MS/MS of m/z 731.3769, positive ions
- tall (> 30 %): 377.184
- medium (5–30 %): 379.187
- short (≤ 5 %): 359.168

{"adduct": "[2M+Na]+", "neutral_mass": "354.1943", "formula": "C21H26N2O3", "fragments": "377.184 C21H26N2NaO3+", "instrument": "Bruker timsTOF Pro 2", "collision_energy": "stepped 20/40/60 eV", "ccs": "274.4"}
